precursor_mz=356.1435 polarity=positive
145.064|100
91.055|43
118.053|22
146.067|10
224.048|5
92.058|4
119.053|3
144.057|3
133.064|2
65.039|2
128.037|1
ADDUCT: [M+H]+
NEUTRAL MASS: 355.1354
FORMULA: C19H21N3O2S
FRAGMENTS: 224.048 C9H10N3O2S+; 91.055 C7H7+
SMILES: c12cc(S(C)(=O)=O)ccc1ncnc2NC(CC)Cc1ccccc1
NAME: 6-methanesulfonyl-N-(1-phenylbutan-2-yl)quinazolin-4-amine
INSTRUMENT: Bruker timsTOF Pro 2
COLLISION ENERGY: 60 eV
CCS: 184.4
